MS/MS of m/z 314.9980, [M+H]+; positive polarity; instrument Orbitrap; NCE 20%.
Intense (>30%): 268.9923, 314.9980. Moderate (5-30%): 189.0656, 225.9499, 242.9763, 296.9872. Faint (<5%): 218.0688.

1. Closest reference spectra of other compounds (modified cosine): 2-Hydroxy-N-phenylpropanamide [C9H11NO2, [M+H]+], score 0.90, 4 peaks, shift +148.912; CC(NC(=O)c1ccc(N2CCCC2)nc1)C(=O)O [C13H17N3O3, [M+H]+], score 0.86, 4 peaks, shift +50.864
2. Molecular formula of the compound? C11H11BrN2O4
3. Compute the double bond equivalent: 7
4. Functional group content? amide, alcohol, benzene ring, aryl bromide
5. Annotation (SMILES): CC(O)C(=O)NN=Cc1cc2c(cc1Br)OCO2
